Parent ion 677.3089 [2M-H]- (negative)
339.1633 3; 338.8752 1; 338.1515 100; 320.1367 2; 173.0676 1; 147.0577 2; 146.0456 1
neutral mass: 339.1583
formula: C19H21N3O3
fragments: 338.1515 C19H20N3O3-
rdbe: 11
smiles: C(=O)(NC(C)C(O)Cc1ccccc1)c1ccc2[nH]c(=O)n(C)c2c1
instrument: Bruker timsTOF Pro 2
collision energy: stepped 20/40/60 eV
ccs: 268.0
